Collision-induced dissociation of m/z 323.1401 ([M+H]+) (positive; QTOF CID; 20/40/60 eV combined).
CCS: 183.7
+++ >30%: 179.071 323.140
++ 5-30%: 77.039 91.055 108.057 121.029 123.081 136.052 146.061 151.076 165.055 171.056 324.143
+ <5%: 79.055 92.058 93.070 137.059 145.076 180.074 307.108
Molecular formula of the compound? C19H18N2O3
Structure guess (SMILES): COc1cc(C(=O)Nc2cncc3ccccc23)cc(OC)c1C
